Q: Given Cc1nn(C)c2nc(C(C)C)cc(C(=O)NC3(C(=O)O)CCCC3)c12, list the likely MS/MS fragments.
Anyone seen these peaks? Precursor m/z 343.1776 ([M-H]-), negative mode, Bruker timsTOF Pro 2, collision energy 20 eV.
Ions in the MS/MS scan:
343.178(100) C18H23N4O3- / 299.187(43) C17H23N4O- / 271.193(17) C16H23N4- / 188.120(61) C11H14N3-
